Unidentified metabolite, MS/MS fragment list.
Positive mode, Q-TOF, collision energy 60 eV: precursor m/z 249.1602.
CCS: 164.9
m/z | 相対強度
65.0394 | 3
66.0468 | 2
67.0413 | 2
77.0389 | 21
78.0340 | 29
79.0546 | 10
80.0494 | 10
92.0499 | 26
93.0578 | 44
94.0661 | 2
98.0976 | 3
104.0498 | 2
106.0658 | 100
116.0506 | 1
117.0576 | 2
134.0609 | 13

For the [M+H]+ case the neutral comes to 249.1602 - 1.0073 = 248.1529 Da.
We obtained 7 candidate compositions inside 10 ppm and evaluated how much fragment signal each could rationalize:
C7H20N8S -1.0 ppm, 28%
C14H20N2O2 +1.8 ppm, 100%
C7H17FN8O +8.0 ppm, 34%
Chosen: C14H20N2O2. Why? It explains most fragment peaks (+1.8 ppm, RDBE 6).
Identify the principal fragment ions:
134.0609 C8H8NO+, loss of C6H13NO
106.0658 C7H8N+, loss of C7H13NO2
93.0578 C6H7N+, loss of C8H14NO2
92.0499 C6H6N+, loss of C8H15NO2
80.0494 C5H6N+, loss of C9H15NO2
78.0340 C5H4N+, loss of C9H17NO2
77.0389 C6H5+, loss of C8H16N2O2
Bond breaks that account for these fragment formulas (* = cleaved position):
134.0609 *C(=O)CCc1cccnc1
106.0658 *CCc1cccnc1
93.0578 *Cc1cccnc1
92.0499 *Cc1cccnc1
Taken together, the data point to CC1CN(C(=O)CCc2cccnc2)CC(C)O1 (C14H20N2O2).
